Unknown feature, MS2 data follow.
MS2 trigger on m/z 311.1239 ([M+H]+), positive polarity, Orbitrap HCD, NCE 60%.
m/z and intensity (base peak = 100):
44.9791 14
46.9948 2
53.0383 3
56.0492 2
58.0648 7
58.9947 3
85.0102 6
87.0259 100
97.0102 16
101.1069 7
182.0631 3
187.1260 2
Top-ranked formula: C15H22N2OS2
Tentative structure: s1ccc(CC(=O)N2CCCN(C3CCSC3)CC2)c1
